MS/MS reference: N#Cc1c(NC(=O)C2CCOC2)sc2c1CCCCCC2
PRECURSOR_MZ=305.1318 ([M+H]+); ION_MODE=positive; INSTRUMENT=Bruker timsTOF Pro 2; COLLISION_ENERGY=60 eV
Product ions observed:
69.0331 62 C4H5O+
91.0549 59
105.0700 42
129.0704 55
130.0655 41
131.0614 37
137.0171 100 C6H5N2S+
143.0605 36
148.0215 45 C8H6NS+
150.0248 34 C7H6N2S+
151.0326 54 C7H7N2S+
156.0824 46
157.0778 52
163.0331 41 C8H7N2S+
175.0329 32 C9H7N2S+
187.0328 45 C10H7N2S+
CCS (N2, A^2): 174.4
